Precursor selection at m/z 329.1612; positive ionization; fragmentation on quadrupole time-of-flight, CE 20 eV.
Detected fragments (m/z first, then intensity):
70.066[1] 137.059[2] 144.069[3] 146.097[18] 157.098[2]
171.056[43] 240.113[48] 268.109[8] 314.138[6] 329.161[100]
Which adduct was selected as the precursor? [M+H]+. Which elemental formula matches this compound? C17H20N4O3. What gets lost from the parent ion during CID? CH3 (a methyl radical) to 314.138. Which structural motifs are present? amide, benzene ring, pyrrolidine, imidazole. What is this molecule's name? N-methoxy-N-methyl-1-(1-phenyl-1H-imidazole-5-carbonyl)pyrrolidine-2-carboxamide. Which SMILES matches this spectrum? CON(C)C(=O)C1CCCN1C(=O)c1cncn1-c1ccccc1.
